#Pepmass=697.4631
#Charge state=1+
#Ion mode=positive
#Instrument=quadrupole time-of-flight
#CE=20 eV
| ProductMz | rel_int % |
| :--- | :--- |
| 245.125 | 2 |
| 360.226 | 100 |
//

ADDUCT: [2M+Na]+
FORMULA: C18H31N3O3
PRECURSOR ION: C36H62N6NaO6+
FRAGMENTS: 360.226 C18H31N3NaO3+
